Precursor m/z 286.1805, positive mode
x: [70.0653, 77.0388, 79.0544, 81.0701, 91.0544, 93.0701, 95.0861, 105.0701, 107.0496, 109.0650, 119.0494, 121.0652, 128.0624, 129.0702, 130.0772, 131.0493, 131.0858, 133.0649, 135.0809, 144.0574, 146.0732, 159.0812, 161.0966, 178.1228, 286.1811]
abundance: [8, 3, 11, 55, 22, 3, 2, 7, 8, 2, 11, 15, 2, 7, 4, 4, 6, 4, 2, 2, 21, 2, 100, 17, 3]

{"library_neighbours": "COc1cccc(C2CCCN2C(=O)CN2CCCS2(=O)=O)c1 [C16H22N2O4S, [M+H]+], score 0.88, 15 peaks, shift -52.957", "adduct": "[M+H-NH3]+", "neutral_mass": "302.1994", "candidate_formulas": "C18H26N2O2 (+1.1 ppm), C15H27FN2O3 (-2.6 ppm), C17H31ClO2 (-4.9 ppm), C11H23FN8O (+6.2 ppm); 10 CHNOPSFCl formulas within 10 ppm", "formula": "C18H26N2O2", "fragments": "178.1228 C11H16NO+, 161.0966 C11H13O+, 146.0732 C10H10O+, 121.0652 C8H9O+, 119.0494 C8H7O+, 91.0544 C7H7+, 81.0701 C6H9+, 79.0544 C6H7+", "diagnostic_ions": "91.0544 = benzyl/tropylium; 70.0653 = pyrrolinium (proline/pyrrolidine immonium)", "name": "3-[2-(2-methoxyphenyl)pyrrolidine-1-carbonyl]cyclohexan-1-amine", "smiles": "COc1ccccc1C1CCCN1C(=O)C1CCCC(N)C1", "instrument": "Bruker timsTOF Pro 2", "collision_energy": "40 eV", "ccs": "163.1"}
